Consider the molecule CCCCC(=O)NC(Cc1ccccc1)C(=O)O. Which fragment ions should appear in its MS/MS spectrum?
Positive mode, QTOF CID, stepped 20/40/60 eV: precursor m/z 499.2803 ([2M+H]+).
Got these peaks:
- intense, >30%: 120.081 [C8H10N+] 166.087 [C9H12NO2+]
- moderate, 5-30%: 85.066 [C5H9O+] 103.055 [C8H7+] 149.058 250.141
